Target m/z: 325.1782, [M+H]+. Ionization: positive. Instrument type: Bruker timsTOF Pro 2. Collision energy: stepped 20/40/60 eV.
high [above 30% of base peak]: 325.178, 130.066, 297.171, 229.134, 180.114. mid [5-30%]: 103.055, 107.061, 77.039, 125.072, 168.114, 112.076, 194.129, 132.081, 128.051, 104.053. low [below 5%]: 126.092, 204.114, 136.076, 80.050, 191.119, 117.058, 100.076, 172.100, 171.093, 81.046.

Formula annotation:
C17H20N6O
SMILES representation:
N1(Cc2cn(-c3ccccc3)nn2)CCOC(Cn2cccn2)C1
